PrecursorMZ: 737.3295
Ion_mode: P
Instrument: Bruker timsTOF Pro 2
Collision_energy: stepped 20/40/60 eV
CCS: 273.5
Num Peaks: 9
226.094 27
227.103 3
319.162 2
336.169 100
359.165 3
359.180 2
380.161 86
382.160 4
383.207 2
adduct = [2M+Na]+
formula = C19H23N3O4
fragments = 336.169 C18H23N3NaO2+, 226.094 C11H13N3NaO+
smiles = CCN(Cc1nc2ccccc2c(=O)[nH]1)C(=O)C(C(=O)O)C1CCCC1
